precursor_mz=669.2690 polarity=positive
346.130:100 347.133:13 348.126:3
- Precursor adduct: [2M+Na]+
- MolecularFormula: C16H22ClN3O2
- MS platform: Bruker timsTOF Pro 2
- Energy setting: 60 eV
- Collision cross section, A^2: 266.9
